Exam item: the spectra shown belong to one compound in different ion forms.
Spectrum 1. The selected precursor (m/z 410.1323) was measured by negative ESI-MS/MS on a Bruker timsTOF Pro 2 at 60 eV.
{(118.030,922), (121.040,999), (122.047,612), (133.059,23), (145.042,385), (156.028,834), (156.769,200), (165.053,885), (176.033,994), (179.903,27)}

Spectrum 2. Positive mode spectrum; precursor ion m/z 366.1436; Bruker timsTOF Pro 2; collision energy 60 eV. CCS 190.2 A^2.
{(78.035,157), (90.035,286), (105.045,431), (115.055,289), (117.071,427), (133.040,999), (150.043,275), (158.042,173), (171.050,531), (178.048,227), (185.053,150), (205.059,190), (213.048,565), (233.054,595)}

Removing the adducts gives 365.1341 from 410.1323 as [M+HCOO]-, 365.1363 from 366.1436 as [M+H]+.
FORMULA	C18H18F3N3O2
FRAGMENTS	from the [M+H]+ precursor, 233.054 C9H8F3N2O2+, 213.048 C9H7F2N2O2+, 205.059 C8H8F3N2O+, 178.048 C7H7F3NO+, 150.043 C7H6N2O2+
SMILES	O=C(NCc1ccnc(OCC(F)(F)F)c1)NC1Cc2ccccc2C1
